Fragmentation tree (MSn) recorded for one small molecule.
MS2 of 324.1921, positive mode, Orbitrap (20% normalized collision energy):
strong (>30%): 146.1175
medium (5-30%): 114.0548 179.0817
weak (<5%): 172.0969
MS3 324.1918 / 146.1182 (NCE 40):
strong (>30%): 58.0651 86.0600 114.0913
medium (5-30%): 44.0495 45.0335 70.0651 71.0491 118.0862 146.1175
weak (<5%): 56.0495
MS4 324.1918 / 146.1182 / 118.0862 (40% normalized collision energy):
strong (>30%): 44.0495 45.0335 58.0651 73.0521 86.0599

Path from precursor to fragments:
C16H26N3O4+, minus C9H10N2O2 gives C7H16NO2+, minus C2H4 gives C5H12NO2+
Adduct: [M+H]+. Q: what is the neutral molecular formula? C16H25N3O4. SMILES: CCc1c(C(=O)N2CCOCC2CCOC)[nH]c(C)c1C(N)=O.
